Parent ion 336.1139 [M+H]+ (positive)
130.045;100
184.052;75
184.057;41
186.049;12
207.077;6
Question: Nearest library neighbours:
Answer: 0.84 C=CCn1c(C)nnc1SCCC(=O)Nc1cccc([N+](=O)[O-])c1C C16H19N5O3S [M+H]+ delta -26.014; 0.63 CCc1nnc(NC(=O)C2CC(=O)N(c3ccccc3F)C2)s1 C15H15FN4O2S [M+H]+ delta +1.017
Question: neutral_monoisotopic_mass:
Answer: 335.1052
Question: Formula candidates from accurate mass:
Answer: C14H14F5N3O (+2.7 ppm), C21H18ClNO (-3.2 ppm), C14H23ClNO4P (+3.9 ppm), C14H17N5O3S (+4.2 ppm), C14H20F2NO4P (-9.5 ppm); 71 CHNOPSFCl formulas within 10 ppm
Question: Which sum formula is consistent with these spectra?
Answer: C14H17N5O3S
Question: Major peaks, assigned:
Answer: 207.077 C10H11N2O3+, 130.045 C4H8N3S+
Question: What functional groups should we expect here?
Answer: amide, nitro, thioether, benzene ring
Question: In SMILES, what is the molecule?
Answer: CCn1cnnc1SCCC(=O)Nc1cccc([N+](=O)[O-])c1C
Question: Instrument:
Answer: Bruker timsTOF Pro 2
Question: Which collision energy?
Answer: 20 eV
Question: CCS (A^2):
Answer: 178.1
